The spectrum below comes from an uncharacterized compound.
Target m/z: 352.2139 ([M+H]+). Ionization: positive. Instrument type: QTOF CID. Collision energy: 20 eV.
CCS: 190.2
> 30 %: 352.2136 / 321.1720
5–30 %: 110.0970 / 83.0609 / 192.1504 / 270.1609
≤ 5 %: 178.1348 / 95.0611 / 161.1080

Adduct [M+H]+ -> M = 352.2139 - 1.0073 = 351.2066 Da
formula_candidates=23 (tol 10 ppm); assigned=C20H25N5O; error=+2.0 ppm; rdbe=11
Interpreting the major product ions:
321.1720 C19H21N4O+, loss of methylamine (CH5N)
270.1609 C16H20N3O+, loss of C4H6N2
192.1504 C11H18N3+, loss of C9H8N2O
110.0970 C7H12N+, loss of C13H14N4O
83.0609 C4H7N2+, loss of C16H19N3O
Cleavage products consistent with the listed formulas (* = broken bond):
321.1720 *CCCC(CNC(=O)Cc1ccc(C#N)cc1)C(*)c1cncn1C
270.1609 *C1C(CNC(=O)Cc2ccc(C#N)cc2)CCCN1C
192.1504 *CC1CCCN(C)C1c1cncn1C
110.0970 *CC1CCCN(C)C1*
Assigned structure CN1CCCC(CNC(=O)Cc2ccc(C#N)cc2)C1c1cncn1C; molecular formula C20H25N5O.
Stereochemistry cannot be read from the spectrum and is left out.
